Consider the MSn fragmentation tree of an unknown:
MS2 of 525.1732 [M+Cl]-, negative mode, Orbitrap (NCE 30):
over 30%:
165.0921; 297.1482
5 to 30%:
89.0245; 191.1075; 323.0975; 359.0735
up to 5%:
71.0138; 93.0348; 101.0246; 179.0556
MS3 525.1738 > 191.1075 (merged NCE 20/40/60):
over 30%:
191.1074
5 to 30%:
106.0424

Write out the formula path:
C22H34ClO12- -(C10H19ClO10)-> C12H15O2-
- what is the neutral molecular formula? C22H34O12
- Chemical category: Organic oxygen compounds > Organooxygen compounds > Carbohydrates and carbohydrate conjugates
- Structure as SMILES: C(=O)(OC1OC(COC2OC(CO)C(O)C(O)C2O)C(O)C(O)C1O)C1=C(C)C=CCC1(C)C
- Name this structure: jasminoside R
